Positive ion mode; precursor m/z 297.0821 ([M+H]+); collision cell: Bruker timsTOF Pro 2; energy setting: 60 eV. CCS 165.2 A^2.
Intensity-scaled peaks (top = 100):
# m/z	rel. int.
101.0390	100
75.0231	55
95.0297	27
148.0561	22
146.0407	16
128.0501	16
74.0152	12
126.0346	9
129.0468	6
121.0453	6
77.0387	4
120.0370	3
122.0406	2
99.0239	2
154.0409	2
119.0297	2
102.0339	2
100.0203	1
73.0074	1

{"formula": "C12H13FN4O2S", "smiles": "O=S(=O)(NCc1cn(-c2ccc(F)cc2)nn1)C1CC1", "name": "N-{[1-(4-fluorophenyl)-1H-1,2,3-triazol-4-yl]methyl}cyclopropanesulfonamide"}
